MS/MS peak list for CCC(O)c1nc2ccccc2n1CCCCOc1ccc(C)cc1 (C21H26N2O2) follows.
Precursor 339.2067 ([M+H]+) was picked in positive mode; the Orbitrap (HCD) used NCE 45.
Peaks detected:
- intense: 121.065 [C8H9O+]
- moderate: 55.054 [C4H7+] / 93.070 [C7H9+] / 159.092 [C10H11N2+] / 163.112 [C11H15O+] / 173.107 [C11H13N2+] / 213.139 [C14H17N2+] / 321.196 [C21H25N2O+]
